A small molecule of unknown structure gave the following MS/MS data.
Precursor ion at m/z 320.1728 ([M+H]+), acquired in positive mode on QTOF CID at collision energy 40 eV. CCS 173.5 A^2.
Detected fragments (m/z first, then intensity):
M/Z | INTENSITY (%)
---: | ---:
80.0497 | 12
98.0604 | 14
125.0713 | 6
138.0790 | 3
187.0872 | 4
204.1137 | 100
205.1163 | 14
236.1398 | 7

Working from [M+H]+: M = 320.1728 - 1.0073 = 319.1655 Da.
The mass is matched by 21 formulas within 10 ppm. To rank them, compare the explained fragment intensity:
C15H21N5O3 +3.4 ppm, 100%
C9H22N9O2P +6.6 ppm, 100%
C10H19F2N9O -8.0 ppm, 100%
Candidate C15H21N5O3 preferred (+3.4 ppm, RDBE 8); candidates such as C9H22N9O2P achieve the same coverage only with more heteroatom kinds.
Candidate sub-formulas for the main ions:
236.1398 C12H18N3O2+, loss of C3H4N2O
204.1137 C11H14N3O+, loss of C4H8N2O2
187.0872 C11H11N2O+, loss of C4H11N3O2
125.0713 C6H9N2O+, loss of C9H13N3O2
98.0604 C5H8NO+, loss of C10H14N4O2
80.0497 C5H6N+, loss of C10H16N4O3
Interpreted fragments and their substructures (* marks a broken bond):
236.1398 *C1CC(OC)CN1Cc1nc(O)cc(CC)n1
204.1137 *C1CC(*)N(Cc2nc(O)cc(CC)n2)C1
125.0713 *c1nc(O)cc(CC)n1
98.0604 *C1CC(OC)CN1*
Solution: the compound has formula C15H21N5O3 and SMILES n1oc(C2CC(OC)CN2Cc2nc(O)cc(CC)n2)nc1C.
